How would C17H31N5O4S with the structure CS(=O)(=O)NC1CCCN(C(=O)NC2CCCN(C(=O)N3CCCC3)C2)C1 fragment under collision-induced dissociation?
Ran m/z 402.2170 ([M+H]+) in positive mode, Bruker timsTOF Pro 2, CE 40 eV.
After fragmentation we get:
ABUNDANT at m/z 98.0608 [C5H8NO+]	153.0663 [C7H9N2O2+]	179.0854	224.1400 [C11H18N3O2+].
LESS ABUNDANT at m/z 84.0815 [C5H10N+]	127.0875 [C6H11N2O+]	331.1447 [C13H23N4O4S+].
Collision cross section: 191.2
